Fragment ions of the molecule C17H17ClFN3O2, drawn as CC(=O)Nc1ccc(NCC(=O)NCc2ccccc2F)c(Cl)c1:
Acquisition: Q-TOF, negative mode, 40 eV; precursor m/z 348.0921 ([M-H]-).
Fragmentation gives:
95.031 | 13 / 119.061 | 9 / 132.048 | 2 / 161.072 | 6 / 167.002 | 86
182.026 | 100 / 195.033 | 6
